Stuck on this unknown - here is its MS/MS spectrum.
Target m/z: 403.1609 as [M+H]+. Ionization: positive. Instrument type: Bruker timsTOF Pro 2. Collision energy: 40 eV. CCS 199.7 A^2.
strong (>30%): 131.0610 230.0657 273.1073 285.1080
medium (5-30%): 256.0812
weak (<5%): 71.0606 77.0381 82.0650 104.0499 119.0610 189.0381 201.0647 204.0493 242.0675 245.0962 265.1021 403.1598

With [M+H]+ as the ion type, we get M = 403.1609 - 1.0073 = 402.1536.
Neutral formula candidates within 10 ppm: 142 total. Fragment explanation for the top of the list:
C15H18F4N8O -0.9 ppm, 100%
C18H17F3N8 +2.0 ppm, 100%
C17H22ClF3N6 -2.6 ppm, 100%
Candidate C18H17F3N8 preferred (+2.0 ppm, RDBE 13); candidates such as C15H18F4N8O achieve the same coverage only with more heteroatom kinds.
Fragments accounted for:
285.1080 C11H12F3N6+, loss of C7H6N2
273.1073 C10H12F3N6+, loss of C8H6N2
256.0812 C10H9F3N5+, loss of C8H9N3
230.0657 C8H7F3N5+, loss of C10H11N3
131.0610 C8H7N2+, loss of C10H11F3N6
The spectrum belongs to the C18H17F3N8 compound FC(F)(F)c1cc(N2CCN(Cc3nc4ccccc4[nH]3)CC2)n2ncnc2n1.
